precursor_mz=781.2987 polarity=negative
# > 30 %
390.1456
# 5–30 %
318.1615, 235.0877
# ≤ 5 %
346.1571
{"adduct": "[2M-H]-", "formula": "C22H21N3O4", "smiles": "Cc1ccc(-c2nnc(-c3ccc(C(=O)N4CCCCC4C(=O)O)cc3)o2)cc1", "instrument": "Bruker timsTOF Pro 2", "collision_energy": "40 eV", "ccs": "283.0"}
